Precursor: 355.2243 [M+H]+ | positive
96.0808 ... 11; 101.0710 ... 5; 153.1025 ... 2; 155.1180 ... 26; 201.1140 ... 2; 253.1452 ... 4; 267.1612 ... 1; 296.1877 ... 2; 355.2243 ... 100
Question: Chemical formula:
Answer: C19H26N6O
Question: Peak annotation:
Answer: 253.1452 C15H17N4+, 155.1180 C8H15N2O+, 101.0710 C4H9N2O+, 96.0808 C6H10N+
Question: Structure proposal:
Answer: CCc1cc(NC2CCN(CC(=O)NC)CC2)nc(-c2ccncc2)n1
Question: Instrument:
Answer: Orbitrap ID-X
Question: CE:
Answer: NCE 20
